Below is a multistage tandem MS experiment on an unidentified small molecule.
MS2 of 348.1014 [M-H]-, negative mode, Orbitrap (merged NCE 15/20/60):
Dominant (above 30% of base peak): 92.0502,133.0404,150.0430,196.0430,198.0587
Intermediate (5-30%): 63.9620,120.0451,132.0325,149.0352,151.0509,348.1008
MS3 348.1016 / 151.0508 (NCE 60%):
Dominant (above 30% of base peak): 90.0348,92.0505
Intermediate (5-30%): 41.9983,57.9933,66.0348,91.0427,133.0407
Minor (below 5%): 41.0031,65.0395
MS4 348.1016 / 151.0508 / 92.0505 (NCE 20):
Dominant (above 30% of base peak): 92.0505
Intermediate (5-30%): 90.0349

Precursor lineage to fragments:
C16H18N3O4S-, minus C9H11NO2S gives C7H7N2O2-, minus CHNO2 gives C6H6N-
Question: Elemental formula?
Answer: C16H19N3O4S
Question: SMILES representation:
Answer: N(C)(C)Cc1ccc(S(=O)(=O)n2ccc(C=CC(=O)NO)c2)cc1
Question: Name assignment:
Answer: Resminostat
